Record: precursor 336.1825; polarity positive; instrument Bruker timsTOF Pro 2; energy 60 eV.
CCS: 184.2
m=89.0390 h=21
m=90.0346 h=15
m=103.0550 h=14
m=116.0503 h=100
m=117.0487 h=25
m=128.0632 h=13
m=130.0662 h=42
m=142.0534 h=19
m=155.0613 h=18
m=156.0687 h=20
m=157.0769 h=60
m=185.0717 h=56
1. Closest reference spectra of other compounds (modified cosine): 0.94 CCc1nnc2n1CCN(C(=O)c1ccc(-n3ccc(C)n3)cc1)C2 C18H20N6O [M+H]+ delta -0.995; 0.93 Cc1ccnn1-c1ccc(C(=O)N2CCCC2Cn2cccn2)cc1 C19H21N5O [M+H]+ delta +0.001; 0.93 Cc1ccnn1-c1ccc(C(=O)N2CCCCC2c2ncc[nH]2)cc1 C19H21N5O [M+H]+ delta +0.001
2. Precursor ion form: [M+H]+
3. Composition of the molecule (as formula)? C19H21N5O
4. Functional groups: amide; benzene ring; piperidine; pyrazole
5. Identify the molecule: 1-[4-(5-methyl-1H-pyrazol-1-yl)benzoyl]-3-(1H-pyrazol-1-yl)piperidine
6. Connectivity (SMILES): n1ccc(C)n1-c1ccc(C(=O)N2CCCC(n3cccn3)C2)cc1
